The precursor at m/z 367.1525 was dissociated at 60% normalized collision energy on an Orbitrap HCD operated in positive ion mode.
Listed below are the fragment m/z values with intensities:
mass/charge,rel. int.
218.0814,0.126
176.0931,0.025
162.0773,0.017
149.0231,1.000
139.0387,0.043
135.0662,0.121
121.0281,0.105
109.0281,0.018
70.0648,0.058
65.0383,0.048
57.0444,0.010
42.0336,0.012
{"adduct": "[M+H]+", "neutral_mass": "366.1440", "precursor_ion": "C18H19N6O3+", "formula": "C18H18N6O3", "rdbe": "13", "smiles": "c12ccc(C(=O)N3CCN(c4ccc5nnc(C)n5n4)CC3)cc1OCO2"}
